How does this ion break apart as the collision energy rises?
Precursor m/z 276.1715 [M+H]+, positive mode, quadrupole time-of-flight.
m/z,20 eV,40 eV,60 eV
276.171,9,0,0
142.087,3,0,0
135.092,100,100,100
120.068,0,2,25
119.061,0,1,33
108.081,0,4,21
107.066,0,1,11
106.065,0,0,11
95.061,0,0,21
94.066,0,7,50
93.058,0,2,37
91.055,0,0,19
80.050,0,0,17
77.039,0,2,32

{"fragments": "135.092 C8H11N2+, 120.068 C7H8N2+, 119.061 C7H7N2+, 108.081 C7H10N+, 106.065 C7H8N+, 95.061 C5H7N2+, 94.066 C6H8N+, 93.058 C6H7N+", "formula": "C15H21N3O2", "name": "N-(1-methyl-4,5,6,7-tetrahydro-1H-indazol-4-yl)-5-oxaspiro[2.4]heptane-1-carboxamide", "smiles": "Cn1ncc2c1CCCC2NC(=O)C1CC12CCOC2"}
